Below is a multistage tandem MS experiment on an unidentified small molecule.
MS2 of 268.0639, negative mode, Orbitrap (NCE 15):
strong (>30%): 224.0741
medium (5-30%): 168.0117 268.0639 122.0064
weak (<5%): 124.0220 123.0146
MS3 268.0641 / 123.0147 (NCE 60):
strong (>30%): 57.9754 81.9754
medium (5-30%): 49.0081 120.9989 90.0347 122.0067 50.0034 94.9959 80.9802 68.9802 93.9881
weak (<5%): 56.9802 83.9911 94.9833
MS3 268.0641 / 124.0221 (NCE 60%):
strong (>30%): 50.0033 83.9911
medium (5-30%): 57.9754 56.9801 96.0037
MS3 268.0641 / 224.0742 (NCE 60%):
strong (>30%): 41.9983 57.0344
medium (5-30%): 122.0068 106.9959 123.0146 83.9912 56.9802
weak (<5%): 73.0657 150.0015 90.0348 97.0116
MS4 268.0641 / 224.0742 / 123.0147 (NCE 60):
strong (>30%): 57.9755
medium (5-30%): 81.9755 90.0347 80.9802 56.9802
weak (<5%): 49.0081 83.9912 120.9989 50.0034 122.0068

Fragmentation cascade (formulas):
C12H14NO4S-, minus C6H9O4 gives C6H5NS-
C12H14NO4S-, minus C6H8O4 gives C6H6NS-
C12H14NO4S-, minus CO2 gives C11H14NO2S-, minus C5H9O2 gives C6H5NS-
Which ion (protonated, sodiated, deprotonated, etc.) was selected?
[M-H]-
Q: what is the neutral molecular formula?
C12H15NO4S
Structure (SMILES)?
CC(C)(C)OC(=O)N1CCc2sc(C(=O)O)cc21
